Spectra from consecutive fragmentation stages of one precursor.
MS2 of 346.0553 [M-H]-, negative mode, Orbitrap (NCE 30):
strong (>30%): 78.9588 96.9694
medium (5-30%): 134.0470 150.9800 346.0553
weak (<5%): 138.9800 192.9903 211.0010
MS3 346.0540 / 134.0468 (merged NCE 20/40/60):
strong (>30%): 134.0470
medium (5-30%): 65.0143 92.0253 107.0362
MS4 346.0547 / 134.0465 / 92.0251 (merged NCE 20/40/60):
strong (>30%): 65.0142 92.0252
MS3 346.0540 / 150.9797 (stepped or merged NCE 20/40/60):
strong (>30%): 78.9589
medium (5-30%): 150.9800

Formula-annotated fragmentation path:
C10H13N5O7P-, minus C5H9O7P gives C5H4N5-
C10H13N5O7P-, minus C7H9N5O2 gives C3H4O5P-
- Empirical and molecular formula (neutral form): C10H14N5O7P
- Natural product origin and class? Carbohydrates / Nucleosides
- Name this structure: 5'-adenylic acid
- Connectivity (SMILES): Nc1ncnc2c1ncn2C1OC(COP(=O)(O)O)C(O)C1O
